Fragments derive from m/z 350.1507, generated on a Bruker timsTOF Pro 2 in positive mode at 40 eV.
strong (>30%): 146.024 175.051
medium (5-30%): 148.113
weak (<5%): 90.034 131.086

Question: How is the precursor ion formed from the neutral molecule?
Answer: [M+H]+
Question: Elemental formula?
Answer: C20H19N3O3
Question: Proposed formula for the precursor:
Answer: C20H20N3O3+
Question: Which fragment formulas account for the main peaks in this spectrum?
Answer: 175.051 C9H7N2O2+; 148.113 C10H14N+; 146.024 C8H4NO2+; 131.086 C10H11+
Question: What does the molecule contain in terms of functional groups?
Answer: amide; benzene ring; pyrimidine
Question: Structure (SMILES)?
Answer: CC1Cc2ccccc2CN1C(=O)Cn1c(=O)[nH]c2ccccc2c1=O
